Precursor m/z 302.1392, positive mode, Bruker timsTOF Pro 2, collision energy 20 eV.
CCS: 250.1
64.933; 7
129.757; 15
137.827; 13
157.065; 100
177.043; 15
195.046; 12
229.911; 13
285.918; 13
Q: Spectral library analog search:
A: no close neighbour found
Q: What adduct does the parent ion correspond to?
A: [M+H]+
Q: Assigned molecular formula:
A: C17H19NO4
Q: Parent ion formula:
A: C17H20NO4+
Q: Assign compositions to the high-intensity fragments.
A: 195.046 C13H7O2+, 157.065 C11H9O+
Q: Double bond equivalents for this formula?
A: 9
Q: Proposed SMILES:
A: CC(C)(CC(=O)NC(c1ccccc1)c1ccco1)C(=O)O
